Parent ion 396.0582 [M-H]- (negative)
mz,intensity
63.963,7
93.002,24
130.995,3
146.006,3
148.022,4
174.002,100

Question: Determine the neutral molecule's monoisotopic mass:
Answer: 397.0654
Question: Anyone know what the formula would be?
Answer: C17H19NO6S2
Question: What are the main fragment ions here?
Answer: 174.002 C9H4NOS-, 148.022 C8H6NS-, 93.002 C2H5O2S-, 63.963 O2S-
Question: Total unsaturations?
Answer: 9
Question: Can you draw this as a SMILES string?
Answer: CC(C(=O)Nc1ccc2sc(C(=O)O)cc2c1)S(=O)(=O)C1CCOCC1
Question: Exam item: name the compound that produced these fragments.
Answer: 5-[2-(oxane-4-sulfonyl)propanamido]-1-benzothiophene-2-carboxylic acid
Question: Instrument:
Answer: Bruker timsTOF Pro 2
Question: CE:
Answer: 60 eV
Question: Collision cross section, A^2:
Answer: 191.9
